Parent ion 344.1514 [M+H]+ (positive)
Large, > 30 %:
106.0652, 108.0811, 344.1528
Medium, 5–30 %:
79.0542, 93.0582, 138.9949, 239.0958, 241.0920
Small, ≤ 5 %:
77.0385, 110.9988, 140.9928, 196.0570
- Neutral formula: C19H22ClN3O
- Fragment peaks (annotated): 239.0958 C12H16ClN2O+, 138.9949 C7H4ClO+, 110.9988 C6H4Cl+, 108.0811 C7H10N+, 106.0652 C7H8N+, 93.0582 C6H7N+, 79.0542 C6H7+, 77.0385 C6H5+
- Diagnostic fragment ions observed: 77.0385 = phenyl
- Elucidated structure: c1(Cl)ccccc1C(=O)N1CCCN(Cc2cccnc2C)CC1
- Instrument: Bruker timsTOF Pro 2
- CE: stepped 20/40/60 eV
- Collision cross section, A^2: 178.6
